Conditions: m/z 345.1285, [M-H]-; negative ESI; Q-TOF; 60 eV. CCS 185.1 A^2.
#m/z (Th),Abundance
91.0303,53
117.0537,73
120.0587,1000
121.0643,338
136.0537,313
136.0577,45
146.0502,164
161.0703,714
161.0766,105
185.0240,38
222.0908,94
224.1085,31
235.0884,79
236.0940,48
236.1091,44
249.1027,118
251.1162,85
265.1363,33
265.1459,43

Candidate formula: C18H22N2O3S. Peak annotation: 120.0587 C8H8O-. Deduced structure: COc1c(C)cc(S(=O)(=O)Nc2cccc3c2CN(C)C3)cc1C.
